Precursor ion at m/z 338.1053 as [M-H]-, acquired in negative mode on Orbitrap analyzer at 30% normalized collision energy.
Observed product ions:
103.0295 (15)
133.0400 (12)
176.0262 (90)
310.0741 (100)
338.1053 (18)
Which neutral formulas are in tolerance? C11H21F4NO4S (-0.5 ppm), C8H20ClF2N5O5 (+1.4 ppm), C19H18ClN3O (-3.7 ppm); 33 CHNOPSFCl formulas within 5 ppm. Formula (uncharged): C19H18ClN3O. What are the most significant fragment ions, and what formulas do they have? 310.0741 C17H13ClN3O-; 133.0400 C7H5N2O-. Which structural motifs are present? amide, benzene ring, pyridine, aryl chloride. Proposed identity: 4-(4-CHLOROPHENYL)-1-ETHYL-N-[(PYRIDIN-3-YL)METHYL]-1H-PYRROLE-2-CARBOXAMIDE. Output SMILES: CCn1cc(-c2ccc(Cl)cc2)cc1C(=O)NCc1cccnc1.
